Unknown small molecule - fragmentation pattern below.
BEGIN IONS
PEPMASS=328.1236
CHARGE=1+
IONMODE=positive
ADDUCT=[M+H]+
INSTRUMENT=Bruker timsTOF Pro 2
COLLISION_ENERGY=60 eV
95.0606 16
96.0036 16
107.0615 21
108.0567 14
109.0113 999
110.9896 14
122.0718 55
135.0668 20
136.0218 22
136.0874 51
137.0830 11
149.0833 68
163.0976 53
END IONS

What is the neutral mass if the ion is [M+H]+? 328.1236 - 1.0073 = 327.1163 Da.
formula_candidates=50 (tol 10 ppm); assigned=C16H17N5OS; error=+2.9 ppm; rdbe=11
Fragment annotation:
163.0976 C8H11N4+, loss of C8H7NOS
149.0833 C7H9N4+, loss of C9H9NOS
136.0874 C7H10N3+, loss of C9H8N2OS
122.0718 C6H8N3+, loss of C10H10N2OS
Product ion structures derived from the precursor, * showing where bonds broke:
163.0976 *N1CCn2c(nnc2C2CC2)C1
Candidate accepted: c1csc(-c2nc(CN3CCn4c(nnc4C4CC4)C3)co2)c1, C16H17N5OS.
Other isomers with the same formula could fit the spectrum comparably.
